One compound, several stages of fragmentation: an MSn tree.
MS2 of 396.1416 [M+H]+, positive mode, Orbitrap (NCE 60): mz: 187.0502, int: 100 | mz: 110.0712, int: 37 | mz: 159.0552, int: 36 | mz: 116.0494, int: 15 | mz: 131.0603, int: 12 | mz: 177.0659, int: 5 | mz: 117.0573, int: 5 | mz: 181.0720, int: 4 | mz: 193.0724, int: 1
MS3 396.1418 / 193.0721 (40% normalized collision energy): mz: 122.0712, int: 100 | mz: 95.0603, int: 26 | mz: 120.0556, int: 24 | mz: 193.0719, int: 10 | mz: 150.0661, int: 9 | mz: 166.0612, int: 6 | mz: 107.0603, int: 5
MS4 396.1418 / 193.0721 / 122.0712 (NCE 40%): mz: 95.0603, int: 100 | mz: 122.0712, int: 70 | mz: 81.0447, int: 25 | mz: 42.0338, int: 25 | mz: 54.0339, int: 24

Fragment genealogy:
C18H18N7O4+, minus C10H9N3O2 gives C8H9N4O2+, minus C2HNO2 gives C6H8N3+
What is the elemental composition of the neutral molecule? C18H17N7O4. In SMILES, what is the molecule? Cn1ccnc1C1(CNC(=O)c2ccc(-n3cc[nH]c3=O)cc2)NC(=O)NC1=O.
